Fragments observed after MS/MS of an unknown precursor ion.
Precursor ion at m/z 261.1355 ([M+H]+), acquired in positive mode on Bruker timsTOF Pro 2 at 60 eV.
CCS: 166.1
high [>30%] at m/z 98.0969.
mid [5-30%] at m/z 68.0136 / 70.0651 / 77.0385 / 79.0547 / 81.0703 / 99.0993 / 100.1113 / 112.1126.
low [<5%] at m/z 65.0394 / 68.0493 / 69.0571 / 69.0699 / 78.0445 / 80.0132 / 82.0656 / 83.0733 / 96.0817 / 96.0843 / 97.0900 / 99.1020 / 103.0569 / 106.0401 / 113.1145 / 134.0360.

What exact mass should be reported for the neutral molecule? 260.1273. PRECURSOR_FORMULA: C13H17N4O2+. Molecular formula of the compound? C13H16N4O2. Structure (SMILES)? C(C(=O)N1CCCCCC1)n1cncc(C#N)c1=O.
